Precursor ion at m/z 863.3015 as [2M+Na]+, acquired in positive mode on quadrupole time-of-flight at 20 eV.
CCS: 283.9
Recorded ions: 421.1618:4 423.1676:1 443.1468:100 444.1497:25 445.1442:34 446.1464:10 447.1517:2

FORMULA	C20H25ClN4O4
